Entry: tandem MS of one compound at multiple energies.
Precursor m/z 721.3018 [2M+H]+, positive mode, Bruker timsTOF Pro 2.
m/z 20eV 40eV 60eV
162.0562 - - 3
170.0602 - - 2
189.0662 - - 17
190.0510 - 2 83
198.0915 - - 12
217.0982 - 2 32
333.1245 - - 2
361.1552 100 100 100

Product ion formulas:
361.1552 C22H21N2O3+; 217.0982 C12H13N2O2+; 198.0915 C13H12NO+; 190.0510 C10H8NO3+; 189.0662 C10H9N2O2+
Formula:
C22H20N2O3
Give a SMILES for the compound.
CCN(C(=O)c1cccc(N2CCOC2=O)c1)c1cccc2ccccc12
